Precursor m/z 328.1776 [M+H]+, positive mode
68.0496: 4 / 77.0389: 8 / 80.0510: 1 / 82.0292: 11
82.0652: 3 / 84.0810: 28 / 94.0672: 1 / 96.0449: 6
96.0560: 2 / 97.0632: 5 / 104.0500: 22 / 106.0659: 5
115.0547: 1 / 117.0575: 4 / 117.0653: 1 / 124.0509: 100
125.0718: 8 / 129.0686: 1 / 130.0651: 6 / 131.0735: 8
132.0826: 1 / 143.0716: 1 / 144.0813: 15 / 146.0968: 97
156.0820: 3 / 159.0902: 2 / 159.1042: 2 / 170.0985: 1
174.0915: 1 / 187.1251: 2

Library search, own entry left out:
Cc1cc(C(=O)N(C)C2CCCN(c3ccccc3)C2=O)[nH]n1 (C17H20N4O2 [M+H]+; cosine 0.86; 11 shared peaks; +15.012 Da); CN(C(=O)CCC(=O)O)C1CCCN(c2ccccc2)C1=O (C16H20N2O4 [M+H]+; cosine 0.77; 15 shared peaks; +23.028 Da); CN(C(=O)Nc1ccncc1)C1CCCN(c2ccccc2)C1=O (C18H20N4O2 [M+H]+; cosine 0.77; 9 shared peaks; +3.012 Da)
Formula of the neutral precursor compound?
C17H21N5O2
Write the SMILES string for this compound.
N1(c2ccccc2)CCCC(N(C)C(=O)Cc2cnnn2C)C1=O
Instrument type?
Bruker timsTOF Pro 2
CE:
60 eV
Collision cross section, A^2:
177.9
